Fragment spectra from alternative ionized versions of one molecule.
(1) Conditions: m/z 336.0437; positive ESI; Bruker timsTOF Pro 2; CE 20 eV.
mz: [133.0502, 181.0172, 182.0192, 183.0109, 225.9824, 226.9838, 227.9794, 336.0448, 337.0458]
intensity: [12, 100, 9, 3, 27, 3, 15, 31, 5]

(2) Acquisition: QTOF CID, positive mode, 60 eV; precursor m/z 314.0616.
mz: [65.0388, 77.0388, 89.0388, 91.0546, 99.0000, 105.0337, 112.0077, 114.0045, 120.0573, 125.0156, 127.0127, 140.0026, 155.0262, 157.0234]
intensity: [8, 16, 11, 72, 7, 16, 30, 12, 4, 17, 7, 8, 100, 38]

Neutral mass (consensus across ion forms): 313.0545 from 336.0437 as [M+Na]+; 313.0543 from 314.0616 as [M+H]+
Question: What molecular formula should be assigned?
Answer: C14H16ClNO3S
Question: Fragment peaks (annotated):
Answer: from the [M+H]+ precursor, 155.0262 C8H8ClO+; 125.0156 C7H6Cl+; 105.0337 C7H5O+; 91.0546 C7H7+; 77.0388 C6H5+
Question: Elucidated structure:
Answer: COc1ccc(CS(=O)Cc2nc(C)c(C)o2)c(Cl)c1
